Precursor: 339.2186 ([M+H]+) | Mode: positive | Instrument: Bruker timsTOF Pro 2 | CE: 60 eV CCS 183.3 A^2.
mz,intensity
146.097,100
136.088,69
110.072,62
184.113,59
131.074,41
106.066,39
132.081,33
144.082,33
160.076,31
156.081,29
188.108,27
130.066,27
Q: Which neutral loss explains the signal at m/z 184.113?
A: C7H13N3O
Q: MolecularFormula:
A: C20H26N4O
Q: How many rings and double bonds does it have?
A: 10
Q: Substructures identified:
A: amide; benzene ring
Q: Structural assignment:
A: c1ccc(C(C)C)c2c1CCCN2C(=O)C1CCc2nc(C)nn2C1
